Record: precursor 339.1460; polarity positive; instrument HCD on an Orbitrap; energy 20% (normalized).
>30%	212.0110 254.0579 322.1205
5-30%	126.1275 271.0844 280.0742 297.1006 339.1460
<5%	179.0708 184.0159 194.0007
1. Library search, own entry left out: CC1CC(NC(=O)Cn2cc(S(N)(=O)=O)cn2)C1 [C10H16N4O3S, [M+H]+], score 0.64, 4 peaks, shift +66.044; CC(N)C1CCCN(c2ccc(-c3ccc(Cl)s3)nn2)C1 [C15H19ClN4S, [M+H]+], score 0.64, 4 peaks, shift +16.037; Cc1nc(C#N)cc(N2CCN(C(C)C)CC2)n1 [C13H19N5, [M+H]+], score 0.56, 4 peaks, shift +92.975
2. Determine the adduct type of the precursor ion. [M+H]+
3. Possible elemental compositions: C15H19FN4O4 (-0.9 ppm), C17H23ClN2O3 (-2.9 ppm), C12H20F2N4O5 (-4.3 ppm), C13H19ClN8O (+5.0 ppm); 29 CHNOPSFCl formulas within 5 ppm
4. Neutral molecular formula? C17H23ClN2O3
5. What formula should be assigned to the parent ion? C17H24ClN2O3+
6. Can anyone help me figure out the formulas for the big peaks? 322.1205 C17H21ClNO3+, 280.0742 C14H15ClNO3+, 271.0844 C12H16ClN2O3+, 254.0579 C12H13ClNO3+, 212.0110 C9H7ClNO3+
7. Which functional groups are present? amide, benzene ring, aryl chloride
8. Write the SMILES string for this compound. O=C(N)c1cc(Cl)ccc1OCC(=O)N(C(C)C)C1CCCC1
